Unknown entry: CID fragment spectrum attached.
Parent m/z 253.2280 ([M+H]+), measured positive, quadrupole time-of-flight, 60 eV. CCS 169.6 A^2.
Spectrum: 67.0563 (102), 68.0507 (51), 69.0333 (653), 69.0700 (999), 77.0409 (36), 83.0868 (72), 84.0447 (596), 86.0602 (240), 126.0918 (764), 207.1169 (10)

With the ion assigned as [M+H]+, the free molecule has mass 253.2280 - 1.0073 = 252.2207.
Got 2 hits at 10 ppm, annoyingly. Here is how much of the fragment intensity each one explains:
C15H28N2O +2.2 ppm, 96%
C8H25FN8 +8.3 ppm, 22%
Top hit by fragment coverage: C15H28N2O [+2.2 ppm, RDBE 3]
Subformula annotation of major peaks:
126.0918 C7H12NO+, loss of C8H17N
86.0602 C4H8NO+, loss of C11H21N
84.0447 C4H6NO+, loss of C11H23N
83.0868 C6H11+, loss of C9H18N2O
69.0700 C5H9+, loss of C10H20N2O
69.0333 C4H5O+, loss of C11H24N2
68.0507 C4H6N+, loss of C11H23NO
Give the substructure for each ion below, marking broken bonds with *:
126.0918 *CCCC(=O)N(*)C1CC1
86.0602 *C(=O)CCCN
84.0447 *C(=O)CCCN
69.0333 *CCCC(*)=O
Output: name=4-amino-N-cyclopropyl-N-(4-ethylcyclohexyl)butanamide; formula=C15H28N2O; smiles=O=C(CCCN)N(C1CCC(CC)CC1)C1CC1
Remember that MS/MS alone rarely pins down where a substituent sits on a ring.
